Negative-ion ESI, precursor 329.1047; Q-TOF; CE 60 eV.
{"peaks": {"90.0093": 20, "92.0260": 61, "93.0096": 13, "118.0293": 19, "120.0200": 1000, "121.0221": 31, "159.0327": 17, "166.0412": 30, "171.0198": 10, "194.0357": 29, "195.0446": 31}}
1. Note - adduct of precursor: [M-H]-
2. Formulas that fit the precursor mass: C13H19ClF4N2O (-0.7 ppm), C19H14N4O2 (+0.9 ppm), C19H22OS2 (+2.3 ppm), C16H18ClF3N2 (+2.8 ppm), C12H11FN10O (+5.6 ppm); 66 CHNOPSFCl formulas within 10 ppm
3. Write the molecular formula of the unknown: C19H14N4O2
4. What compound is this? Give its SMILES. Cc1ccc(NC(=O)c2cccc(Oc3cnc(C#N)cn3)c2)cc1
